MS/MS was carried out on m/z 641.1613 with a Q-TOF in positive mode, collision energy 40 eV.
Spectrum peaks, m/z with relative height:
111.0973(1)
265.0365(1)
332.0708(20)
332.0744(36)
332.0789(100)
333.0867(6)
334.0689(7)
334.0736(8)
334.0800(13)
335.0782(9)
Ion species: [2M+Na]+
Exact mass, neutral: 309.0857
Which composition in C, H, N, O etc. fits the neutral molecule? C15H19NO2S2
